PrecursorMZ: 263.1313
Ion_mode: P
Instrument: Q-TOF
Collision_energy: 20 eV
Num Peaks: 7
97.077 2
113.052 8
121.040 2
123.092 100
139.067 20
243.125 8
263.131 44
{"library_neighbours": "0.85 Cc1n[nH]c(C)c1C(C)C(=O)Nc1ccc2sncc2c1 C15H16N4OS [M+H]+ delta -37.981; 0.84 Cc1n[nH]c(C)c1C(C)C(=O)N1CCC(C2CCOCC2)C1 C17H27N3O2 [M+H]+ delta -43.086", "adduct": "[M+H]+", "formula": "C13H15FN4O", "fragments": "243.125 C13H15N4O+, 139.067 C7H8FN2+, 113.052 C5H6FN2+", "neutral_losses": "FH (hydrogen fluoride) to 243.125", "smiles": "Cc1cc(C)n(C(C)C(=O)Nc2ccncc2F)n1"}
